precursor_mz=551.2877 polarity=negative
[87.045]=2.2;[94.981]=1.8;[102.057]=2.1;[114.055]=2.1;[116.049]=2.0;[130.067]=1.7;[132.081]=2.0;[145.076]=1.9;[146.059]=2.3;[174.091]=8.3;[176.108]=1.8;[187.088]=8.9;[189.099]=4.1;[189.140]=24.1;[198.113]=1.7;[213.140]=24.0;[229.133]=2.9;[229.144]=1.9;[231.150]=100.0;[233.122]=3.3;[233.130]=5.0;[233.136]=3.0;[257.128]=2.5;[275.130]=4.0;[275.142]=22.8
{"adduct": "[2M-H]-", "formula": "C15H20N2O3", "fragments": "231.150 C14H19N2O-, 213.140 C14H17N2-, 189.140 C12H17N2-", "smiles": "CCC(C(=O)O)N1CCc2c(cccc2NC(C)=O)C1", "instrument": "Bruker timsTOF Pro 2", "collision_energy": "60 eV", "ccs": "237.4"}
